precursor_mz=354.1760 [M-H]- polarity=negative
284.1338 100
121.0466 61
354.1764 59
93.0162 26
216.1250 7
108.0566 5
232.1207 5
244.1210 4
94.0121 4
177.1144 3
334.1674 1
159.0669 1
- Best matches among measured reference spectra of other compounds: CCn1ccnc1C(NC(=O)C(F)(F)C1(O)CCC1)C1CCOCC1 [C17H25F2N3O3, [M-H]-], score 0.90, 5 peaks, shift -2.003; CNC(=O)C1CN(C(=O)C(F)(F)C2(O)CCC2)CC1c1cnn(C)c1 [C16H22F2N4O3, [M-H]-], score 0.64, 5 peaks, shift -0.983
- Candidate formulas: C15H30FNO5S (+1.1 ppm), C16H23F2N5O2 (+3.6 ppm), C11H23F6N5O (+7.3 ppm); 39 CHNOPSFCl formulas within 10 ppm
- Neutral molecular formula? C16H23F2N5O2
- Major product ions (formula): 284.1338 C12H16F2N5O-, 216.1250 C11H14N5-, 121.0466 C5H7F2O-, 108.0566 C5H6N3-, 93.0162 C3H3F2O-
- Structure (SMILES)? Cc1nnc(C2CN(C)CC23CN(C(=O)C(F)(F)C2(O)CCC2)C3)[nH]1
- Instrument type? Bruker timsTOF Pro 2
- Which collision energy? 20/40/60 eV combined
- Collision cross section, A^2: 177.5
